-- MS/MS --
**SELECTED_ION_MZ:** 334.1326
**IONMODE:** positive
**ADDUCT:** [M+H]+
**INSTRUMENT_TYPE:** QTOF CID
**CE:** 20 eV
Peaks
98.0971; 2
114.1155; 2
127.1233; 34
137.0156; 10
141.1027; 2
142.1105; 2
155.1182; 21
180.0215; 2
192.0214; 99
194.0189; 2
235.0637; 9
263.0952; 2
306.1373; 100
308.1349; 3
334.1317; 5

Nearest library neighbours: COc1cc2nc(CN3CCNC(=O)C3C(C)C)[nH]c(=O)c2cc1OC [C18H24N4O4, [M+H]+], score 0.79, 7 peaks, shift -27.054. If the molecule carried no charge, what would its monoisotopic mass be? 333.1244. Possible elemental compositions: C17H20ClN3O2 (+2.8 ppm), C10H23NO11 (-5.4 ppm), C14H24ClN3O2S (-7.4 ppm), C18H15N5O2 (+8.3 ppm), C14H21ClF5N (-8.8 ppm); 57 CHNOPSFCl formulas within 10 ppm. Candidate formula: C17H20ClN3O2. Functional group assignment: lactam, tertiary amine, benzene ring, piperazine, aryl chloride. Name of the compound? 4-{[5-(3-chlorophenyl)-1,3-oxazol-2-yl]methyl}-3-(propan-2-yl)piperazin-2-one. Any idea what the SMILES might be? CC(C)C1C(=O)NCCN1Cc1ncc(-c2cccc(Cl)c2)o1.
